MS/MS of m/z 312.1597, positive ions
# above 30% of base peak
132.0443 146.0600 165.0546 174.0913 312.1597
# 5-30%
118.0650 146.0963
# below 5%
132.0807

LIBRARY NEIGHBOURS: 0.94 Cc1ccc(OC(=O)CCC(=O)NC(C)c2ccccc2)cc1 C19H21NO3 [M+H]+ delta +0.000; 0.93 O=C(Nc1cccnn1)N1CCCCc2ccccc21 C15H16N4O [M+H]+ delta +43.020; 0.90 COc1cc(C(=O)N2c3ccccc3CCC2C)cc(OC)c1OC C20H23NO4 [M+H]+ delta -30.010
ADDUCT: [M+H]+
NEUTRAL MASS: 311.1521
CANDIDATE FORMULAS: C19H21NO3 (+0.9 ppm), C14H24F3NOS (-2.1 ppm), C16H22FNO4 (-2.8 ppm), C14H22ClN5O (+3.6 ppm); 14 CHNOPSFCl formulas within 5 ppm
FORMULA: C19H21NO3
NAME: 1-(3,4-dimethoxybenzoyl)-2,3,4,5-tetrahydro-1H-1-benzazepine
SMILES: COc1ccc(C(=O)N2CCCCc3ccccc32)cc1OC
INSTRUMENT: Orbitrap ID-X
COLLISION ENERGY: 30% (normalized)
